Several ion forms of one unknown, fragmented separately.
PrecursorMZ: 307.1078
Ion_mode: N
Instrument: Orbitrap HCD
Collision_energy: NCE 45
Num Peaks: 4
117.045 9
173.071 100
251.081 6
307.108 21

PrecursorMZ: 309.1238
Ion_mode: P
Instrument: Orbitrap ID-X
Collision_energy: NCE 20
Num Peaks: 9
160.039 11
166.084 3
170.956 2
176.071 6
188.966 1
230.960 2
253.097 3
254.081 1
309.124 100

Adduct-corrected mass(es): 308.1151 from 307.1078 as [M-H]-, 308.1165 from 309.1238 as [M+H]+.
{"formula": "C18H16N2O3", "fragments": "from the [M+H]+ precursor, 160.039 C9H6NO2+", "smiles": "CCC(=O)Nc1ccc(-c2nc3c(C)cccc3c(=O)o2)cc1"}
